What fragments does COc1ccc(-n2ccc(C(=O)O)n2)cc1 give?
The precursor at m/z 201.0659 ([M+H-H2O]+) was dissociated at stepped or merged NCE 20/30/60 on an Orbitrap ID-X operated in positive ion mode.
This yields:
{158.0474, 999}(C9H6N2O+)  {130.0523, 467}(C8H6N2+)  {142.0525, 411}(C9H6N2+)  {129.0444, 401}(C8H5N2+)  {103.0413, 285}  {114.0335, 130}  {201.0661, 105}(C11H9N2O2+)  {115.0413, 97}  {95.0488, 89}(C6H7O+)  {118.0651, 87}  {79.0413, 85}  {159.0553, 82}(C9H7N2O+)  {104.0364, 79}  {91.0539, 78}(C7H7+)  {146.0602, 73}  {173.0710, 72}(C10H9N2O+)
